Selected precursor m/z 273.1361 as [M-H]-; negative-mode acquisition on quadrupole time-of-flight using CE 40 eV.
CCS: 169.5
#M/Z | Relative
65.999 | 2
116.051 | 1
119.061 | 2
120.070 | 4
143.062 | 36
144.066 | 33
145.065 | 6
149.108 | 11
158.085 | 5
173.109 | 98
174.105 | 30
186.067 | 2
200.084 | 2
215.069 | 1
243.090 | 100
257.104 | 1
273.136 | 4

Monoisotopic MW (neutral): 274.1430. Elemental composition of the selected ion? C14H17N4O2-. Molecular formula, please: C14H18N4O2. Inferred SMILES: CCN(C)c1cccc(Nc2cc(=O)n(C)c(=O)[nH]2)c1.
